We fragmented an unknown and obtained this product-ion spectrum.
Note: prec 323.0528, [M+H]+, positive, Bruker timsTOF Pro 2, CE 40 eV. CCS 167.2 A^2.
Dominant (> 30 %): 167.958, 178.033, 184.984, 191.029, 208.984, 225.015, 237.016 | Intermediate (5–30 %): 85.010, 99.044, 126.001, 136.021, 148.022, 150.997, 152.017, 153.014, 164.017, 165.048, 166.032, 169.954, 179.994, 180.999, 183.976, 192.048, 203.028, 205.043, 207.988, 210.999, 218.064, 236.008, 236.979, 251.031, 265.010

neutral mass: 322.0446
precursor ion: C14H15N2O3S2+
fragments: 251.031 C11H11N2OS2+, 237.016 C10H9N2OS2+, 225.015 C9H9N2OS2+, 208.984 C8H5N2OS2+, 191.029 C9H7N2OS+, 184.984 C6H5N2OS2+, 167.958 C6H2NOS2+, 150.997 C6H3N2OS+
formula: C14H14N2O3S2
rdbe: 9
groups: lactone, thioether, thiophene, pyrimidine
smiles: C=CCn1c(SC2CC(C)OC2=O)nc2ccsc2c1=O
